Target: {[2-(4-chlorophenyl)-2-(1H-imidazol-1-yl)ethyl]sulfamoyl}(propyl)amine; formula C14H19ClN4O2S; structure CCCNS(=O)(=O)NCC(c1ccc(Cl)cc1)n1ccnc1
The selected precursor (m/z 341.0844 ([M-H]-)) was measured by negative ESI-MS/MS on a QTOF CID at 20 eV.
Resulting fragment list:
93.9966   25 "CH4NO2S-"
111.0007   46 "C6H4Cl-"
122.0277   22 "C3H8NO2S-"
137.0394   889
149.0392   439 "C4H9N2O2S-"
191.0385   999 "C10H8ClN2-"
341.0844   114 "C14H18ClN4O2S-"
CCS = 180.6
